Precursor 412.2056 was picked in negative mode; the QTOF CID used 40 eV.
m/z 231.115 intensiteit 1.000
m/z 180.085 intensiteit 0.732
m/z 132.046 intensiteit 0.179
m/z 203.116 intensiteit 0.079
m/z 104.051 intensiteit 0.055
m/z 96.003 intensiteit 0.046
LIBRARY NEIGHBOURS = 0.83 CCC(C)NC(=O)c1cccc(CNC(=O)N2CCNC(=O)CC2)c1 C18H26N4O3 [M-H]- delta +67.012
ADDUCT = [M-H]-
NEUTRAL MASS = 413.2137
CANDIDATE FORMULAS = C23H31N3O2S (-2.0 ppm), C16H36N3O5PS (+3.7 ppm), C26H27N3O2 (+6.2 ppm), C18H37FNO4PS (-8.8 ppm); 81 CHNOPSFCl formulas within 10 ppm
FORMULA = C23H31N3O2S
RDBE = 10
SMILES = CCC(C)NC(=O)c1cccc(CNC(=O)c2ccc(CN3CCCCC3)s2)c1
NAME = N-({3-[(butan-2-yl)carbamoyl]phenyl}methyl)-5-[(piperidin-1-yl)methyl]thiophene-2-carboxamide
